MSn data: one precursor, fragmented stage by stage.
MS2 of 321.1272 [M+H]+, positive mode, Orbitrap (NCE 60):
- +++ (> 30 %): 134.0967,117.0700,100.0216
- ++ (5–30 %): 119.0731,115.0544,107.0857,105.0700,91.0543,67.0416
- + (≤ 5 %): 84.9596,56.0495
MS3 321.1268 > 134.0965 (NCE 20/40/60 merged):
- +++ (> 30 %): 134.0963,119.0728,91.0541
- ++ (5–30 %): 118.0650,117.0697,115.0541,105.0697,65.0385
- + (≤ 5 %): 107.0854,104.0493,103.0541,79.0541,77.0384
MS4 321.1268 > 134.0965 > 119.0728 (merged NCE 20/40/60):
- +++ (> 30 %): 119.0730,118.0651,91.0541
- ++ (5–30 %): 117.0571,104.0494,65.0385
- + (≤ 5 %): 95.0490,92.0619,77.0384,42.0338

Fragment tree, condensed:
C16H21N2O3S+ -(C7H9NO3S)-> C9H12N+ -(CH3)-> C8H9N+
Which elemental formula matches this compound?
C16H20N2O3S
Write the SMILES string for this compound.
Cc1ccc(C(CNC(=O)Nc2cccs2)OCCO)cc1
